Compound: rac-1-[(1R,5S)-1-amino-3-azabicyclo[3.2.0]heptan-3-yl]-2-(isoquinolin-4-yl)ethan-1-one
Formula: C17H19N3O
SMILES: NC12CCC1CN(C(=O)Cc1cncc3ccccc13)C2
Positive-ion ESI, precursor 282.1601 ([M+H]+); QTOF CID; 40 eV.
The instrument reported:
BIG PEAKS [over 30%]: 170.061 [C11H8NO+]; 142.066 [C10H8N+]; 96.081 [C6H10N+]
MID-SIZE PEAKS [5 to 30%]: 187.087 [C11H11N2O+]; 115.055; 94.065 [C6H8N+]; 79.054 [C6H7+]
SMALL PEAKS [up to 5%]: 77.039 [C6H5+]
